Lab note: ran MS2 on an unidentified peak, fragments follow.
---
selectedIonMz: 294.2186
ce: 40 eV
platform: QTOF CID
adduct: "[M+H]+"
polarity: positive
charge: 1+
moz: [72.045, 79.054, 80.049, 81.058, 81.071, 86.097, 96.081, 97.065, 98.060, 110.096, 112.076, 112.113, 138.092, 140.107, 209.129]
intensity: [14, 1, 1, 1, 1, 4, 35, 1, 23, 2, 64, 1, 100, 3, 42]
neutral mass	293.2103
precursor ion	C16H28N3O2+
fragments	209.129 C11H17N2O2+, 138.092 C8H12NO+, 112.076 C6H10NO+, 98.060 C5H8NO+, 96.081 C6H10N+, 86.097 C5H12N+, 72.045 C3H6NO+
formula	C16H27N3O2
smiles	CCN(CCNC(=O)C(C)(C)c1c(C)noc1C)C1CC1
